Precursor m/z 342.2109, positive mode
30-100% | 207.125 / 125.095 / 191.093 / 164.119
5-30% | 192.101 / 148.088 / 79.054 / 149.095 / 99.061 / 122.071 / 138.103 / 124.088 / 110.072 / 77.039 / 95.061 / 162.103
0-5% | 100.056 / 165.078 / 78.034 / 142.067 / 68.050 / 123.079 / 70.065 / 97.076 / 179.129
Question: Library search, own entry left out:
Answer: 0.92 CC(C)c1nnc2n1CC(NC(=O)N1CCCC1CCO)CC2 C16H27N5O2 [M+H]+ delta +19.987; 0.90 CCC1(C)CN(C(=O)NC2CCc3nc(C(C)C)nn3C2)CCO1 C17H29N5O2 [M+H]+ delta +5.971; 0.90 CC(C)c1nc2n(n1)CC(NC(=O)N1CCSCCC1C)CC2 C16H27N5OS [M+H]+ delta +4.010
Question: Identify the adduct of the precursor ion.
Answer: [M+H]+
Question: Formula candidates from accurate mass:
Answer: C13H26F3N5O2 (-0.7 ppm), C16H25F2N5O (+2.7 ppm), C16H28FN5S (-3.9 ppm); 23 CHNOPSFCl formulas within 10 ppm
Question: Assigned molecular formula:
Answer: C16H25F2N5O
Question: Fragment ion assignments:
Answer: 207.125 C10H15N4O+; 192.101 C9H12N4O+; 191.093 C9H11N4O+
Question: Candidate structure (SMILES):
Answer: CC(C)c1nnc2n1CC(NC(=O)N1CCC(F)(F)C(C)C1)CC2
Question: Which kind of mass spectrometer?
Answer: Bruker timsTOF Pro 2
Question: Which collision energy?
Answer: 60 eV
Question: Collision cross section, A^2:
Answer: 182.2
